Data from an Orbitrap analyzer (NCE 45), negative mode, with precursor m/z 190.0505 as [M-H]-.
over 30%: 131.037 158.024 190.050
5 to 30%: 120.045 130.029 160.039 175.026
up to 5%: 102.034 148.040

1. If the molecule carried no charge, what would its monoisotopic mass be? 191.0582
2. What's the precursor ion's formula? C10H8NO3-
3. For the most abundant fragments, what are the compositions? 158.024 C9H4NO2-, 131.037 C8H5NO-, 130.029 C8H4NO-
4. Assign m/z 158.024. C9H4NO2-
5. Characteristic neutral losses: CH4O (methanol) to 158.024
6. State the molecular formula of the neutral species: C10H9NO3
7. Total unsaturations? 7
8. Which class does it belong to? Organoheterocyclic compounds > Indoles and derivatives
9. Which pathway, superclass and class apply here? Alkaloids; Tryptophan alkaloids
10. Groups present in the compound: ester, phenol, methoxy, benzene ring, indole
11. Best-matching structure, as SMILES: COC(=O)c1c[nH]c2ccc(O)cc12
12. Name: Methyl 5-hydroxy-1H-indole-3-carboxylate
13. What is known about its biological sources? Hyrtios erectus
